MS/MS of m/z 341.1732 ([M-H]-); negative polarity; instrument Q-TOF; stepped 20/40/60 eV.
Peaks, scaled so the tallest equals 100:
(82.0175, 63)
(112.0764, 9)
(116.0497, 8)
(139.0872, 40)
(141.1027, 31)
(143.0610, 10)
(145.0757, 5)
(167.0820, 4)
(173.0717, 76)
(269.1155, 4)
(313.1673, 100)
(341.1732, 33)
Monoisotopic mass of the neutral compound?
342.1804
Best-matching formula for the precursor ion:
C17H21N6O2-
Assign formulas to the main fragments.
313.1673 C17H21N4O2-; 143.0610 C9H7N2-; 141.1027 C7H13N2O-; 139.0872 C7H11N2O-; 112.0764 C6H10NO-
Write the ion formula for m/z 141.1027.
C7H13N2O-
Neutral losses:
N2 (nitrogen) to 313.1673
Empirical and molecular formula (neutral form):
C17H22N6O2
What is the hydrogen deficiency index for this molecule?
10
Substructures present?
lactam, urea, benzene ring, piperazine
Structure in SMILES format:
CC(C)C1C(=O)NCCN1C(=O)Nc1cn(Cc2ccccc2)nn1
